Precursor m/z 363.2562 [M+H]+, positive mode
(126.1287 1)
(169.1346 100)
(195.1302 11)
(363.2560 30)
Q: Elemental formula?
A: C20H31FN4O
Q: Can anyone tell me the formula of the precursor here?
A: C20H32FN4O+
Q: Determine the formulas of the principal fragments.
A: 195.1302 C11H16FN2+, 169.1346 C9H17N2O+
Q: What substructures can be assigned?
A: tertiary amine; aniline nitrogen; urea; benzene ring; piperidine; piperazine; aryl fluoride
Q: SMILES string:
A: CCCN1CCC(NC(=O)N2CCN(c3ccccc3F)CC2C)CC1
Q: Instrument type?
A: Bruker timsTOF Pro 2
Q: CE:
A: 20 eV
Q: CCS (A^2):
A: 194.2
